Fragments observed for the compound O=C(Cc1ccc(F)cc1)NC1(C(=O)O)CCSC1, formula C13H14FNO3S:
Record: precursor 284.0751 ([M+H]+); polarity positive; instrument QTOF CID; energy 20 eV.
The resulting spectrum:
# MZ|Int.|assignment
85.0116|4|
87.0273|3|C4H7S+
102.0378|31|C4H8NS+
109.0457|47|C7H6F+
131.0170|32|
148.0438|100|C5H10NO2S+
238.0705|20|C12H13FNOS+
284.0759|7|C13H15FNO3S+
CCS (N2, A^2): 158.4
